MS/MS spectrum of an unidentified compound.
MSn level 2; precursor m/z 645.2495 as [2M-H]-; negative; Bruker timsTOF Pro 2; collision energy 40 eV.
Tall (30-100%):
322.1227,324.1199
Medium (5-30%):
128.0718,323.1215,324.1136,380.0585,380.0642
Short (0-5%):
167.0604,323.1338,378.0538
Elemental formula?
C17H22ClNO3
Please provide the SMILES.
CC(C)C(C(=O)N1CCC(C(=O)O)CC1)c1cccc(Cl)c1
